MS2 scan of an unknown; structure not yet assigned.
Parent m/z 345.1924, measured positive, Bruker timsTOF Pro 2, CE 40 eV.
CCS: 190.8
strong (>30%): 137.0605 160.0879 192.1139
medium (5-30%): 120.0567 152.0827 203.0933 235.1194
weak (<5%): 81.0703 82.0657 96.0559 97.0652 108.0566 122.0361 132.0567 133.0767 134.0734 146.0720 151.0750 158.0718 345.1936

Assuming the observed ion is [M+H]+, M is 345.1924 - 1.0073 = 344.1851 Da.
Against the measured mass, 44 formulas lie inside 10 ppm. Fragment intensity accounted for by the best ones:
C9H26FN8O3P +0.5 ppm, 99%
C18H24N4O3 +0.8 ppm, 100%
C11H24N10OS -1.2 ppm, 97%
C16H29N2O4P -4.0 ppm, 100%
C17H29ClN2O3 -4.5 ppm, 99%
Parsimony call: C18H24N4O3 (+0.8 ppm, RDBE 9) beats C16H29N2O4P, which covers the fragments equally but needs more heteroatom kinds.
Breaking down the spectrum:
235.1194 C11H15N4O2+, loss of C7H10O
203.0933 C10H11N4O+, loss of C8H14O2
192.1139 C10H14N3O+, loss of C8H11NO2
160.0879 C9H10N3+, loss of C9H15NO3
152.0827 C7H10N3O+, loss of C11H15NO2
137.0605 C8H9O2+, loss of C10H16N4O
120.0567 C6H6N3+, loss of C12H19NO3
82.0657 C5H8N+, loss of C13H17N3O3
Cleaved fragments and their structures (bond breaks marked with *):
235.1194 *C(=O)NCC1CC(OC)CN1c1ccncn1
203.0933 *C(=O)NCC1CC(*)CN1c1ccncn1
192.1139 *CC1CC(OC)CN1c1ccncn1
160.0879 *CC1CC(*)CN1c1ccncn1
Structure: c1(N2CC(OC)CC2CNC(=O)c2cc(C)c(CC)o2)ccncn1 (C18H24N4O3).
FYI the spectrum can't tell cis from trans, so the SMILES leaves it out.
